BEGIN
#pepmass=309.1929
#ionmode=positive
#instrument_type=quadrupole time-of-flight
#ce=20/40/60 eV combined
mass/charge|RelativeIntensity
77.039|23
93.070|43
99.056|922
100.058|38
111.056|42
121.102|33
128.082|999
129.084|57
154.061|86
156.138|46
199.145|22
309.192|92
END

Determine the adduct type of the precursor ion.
[M+H]+
Possible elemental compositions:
C15H24N4O3 (+2.5 ppm), C15H32O2S2 (+4.1 ppm), C10H25ClN8O (+5.3 ppm), C9H25N8O2P (+5.9 ppm), C15H24F4N2 (-6.3 ppm); 14 CHNOPSFCl formulas within 10 ppm
Identify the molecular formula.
C15H24N4O3
Anyone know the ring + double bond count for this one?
6
Q: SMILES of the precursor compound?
Cc1noc(CCNC(=O)NC2CC3(COC(C)(C)C3)C2)n1
